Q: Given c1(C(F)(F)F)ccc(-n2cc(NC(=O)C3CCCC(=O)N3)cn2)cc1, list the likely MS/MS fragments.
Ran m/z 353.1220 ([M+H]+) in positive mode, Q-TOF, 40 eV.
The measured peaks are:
strong [30-100%] | 98.061 [C5H8NO+],228.075 [C10H9F3N3+]
medium [5-30%] | 174.053,181.058,201.064,211.048 [C10H6F3N2+]
weak [0-5%] | 70.066 [C4H8N+],159.080,172.037,184.037
Collision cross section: 191.1
